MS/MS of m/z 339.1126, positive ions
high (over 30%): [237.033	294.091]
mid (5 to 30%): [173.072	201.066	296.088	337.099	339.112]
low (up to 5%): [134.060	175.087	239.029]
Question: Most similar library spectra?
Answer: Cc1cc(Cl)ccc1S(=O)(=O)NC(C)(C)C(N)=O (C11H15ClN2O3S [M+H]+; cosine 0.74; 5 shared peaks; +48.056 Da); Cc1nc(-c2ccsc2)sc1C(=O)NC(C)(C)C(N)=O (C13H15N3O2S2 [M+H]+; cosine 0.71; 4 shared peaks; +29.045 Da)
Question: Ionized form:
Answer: [M+H]+
Question: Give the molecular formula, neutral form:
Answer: C14H18N4O4S
Question: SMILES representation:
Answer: c1nn(-c2ccccc2OC)cc1S(=O)(=O)N(C)C(C)C(N)=O
Question: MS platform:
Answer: Bruker timsTOF Pro 2
Question: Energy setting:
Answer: 20 eV
Question: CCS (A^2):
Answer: 176.7
